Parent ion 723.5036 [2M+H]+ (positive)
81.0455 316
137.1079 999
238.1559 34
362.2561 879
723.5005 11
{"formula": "C19H31N5O2", "smiles": "CC(C)(C)n1cc(CN2CCN(C(=O)C3CCCCC(=O)N3)CC2)cn1", "instrument": "Bruker timsTOF Pro 2", "collision_energy": "20/40/60 eV combined", "ccs": "270.7"}
